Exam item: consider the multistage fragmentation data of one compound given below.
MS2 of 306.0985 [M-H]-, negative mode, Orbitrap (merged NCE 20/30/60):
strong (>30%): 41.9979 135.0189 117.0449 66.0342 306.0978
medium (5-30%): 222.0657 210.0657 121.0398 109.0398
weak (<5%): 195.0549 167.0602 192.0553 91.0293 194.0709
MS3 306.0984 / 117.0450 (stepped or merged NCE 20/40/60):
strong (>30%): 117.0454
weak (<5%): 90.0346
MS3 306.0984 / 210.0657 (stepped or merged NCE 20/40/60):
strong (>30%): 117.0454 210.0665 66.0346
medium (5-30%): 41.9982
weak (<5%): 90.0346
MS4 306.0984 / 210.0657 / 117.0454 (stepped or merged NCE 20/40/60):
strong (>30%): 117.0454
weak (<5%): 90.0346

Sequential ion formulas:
C16H12N5O2-, minus C9H7N3O2 gives C7H5N2-
C16H12N5O2-, minus C4H4N2O gives C12H8N3O-, minus C5H3NO gives C7H5N2-
Suggest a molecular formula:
C16H13N5O2
SMILES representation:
N#Cc1cccc(NC(=O)c2cccn2Cc2noc(C)n2)c1
What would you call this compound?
N-(3-cyanophenyl)-1-[(5-methyl-1,2,4-oxadiazol-3-yl)methyl]-1H-pyrrole-2-carboxamide
